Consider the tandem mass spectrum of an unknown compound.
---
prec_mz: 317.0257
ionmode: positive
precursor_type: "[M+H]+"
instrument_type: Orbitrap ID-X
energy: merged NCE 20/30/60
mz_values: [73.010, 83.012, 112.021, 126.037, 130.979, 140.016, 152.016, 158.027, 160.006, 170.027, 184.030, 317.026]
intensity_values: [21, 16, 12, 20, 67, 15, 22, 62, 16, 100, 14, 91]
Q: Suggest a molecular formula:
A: C11H12N2O5S2
Q: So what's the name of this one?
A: 2-[2-(furan-3-sulfonamido)ethyl]-4-methyl-1,3-thiazole-5-carboxylic acid
Q: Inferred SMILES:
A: Cc1nc(CCNS(=O)(=O)c2ccoc2)sc1C(=O)O
